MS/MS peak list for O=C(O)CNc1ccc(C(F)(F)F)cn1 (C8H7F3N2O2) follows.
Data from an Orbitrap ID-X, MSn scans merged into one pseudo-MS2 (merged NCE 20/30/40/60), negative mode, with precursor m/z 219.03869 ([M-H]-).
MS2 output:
* 219.03771|49 [C8H6F3N2O2-]
* 175.04813|92 [C7H6F3N2-]
* 155.04212|38 [C7H5F2N2-]
* 146.02188|28 [C6H3F3N-]
* 143.04207|14 [C6H5F2N2-]
* 135.03611|12 [C7H4FN2-]
* 134.02826|15 [C7H3FN2-]
* 128.03125|16 [C6H4F2N-]
* 126.01557|5 [C6H2F2N-]
* 123.03634|79 [C6H4FN2-]
* 115.02988|3 [C7H3N2-]
* 114.02217|8 [C7H2N2-]
* 108.02519|3 [C6H3FN-]
* 106.00937|5 [C6HFN-]
* 103.02999|10 [C6H3N2-]
* 88.01898|4 [C6H2N-]
* 76.01903|23 [C5H2N-]
* 68.99524|100 [CF3-]
* 50.00336|4
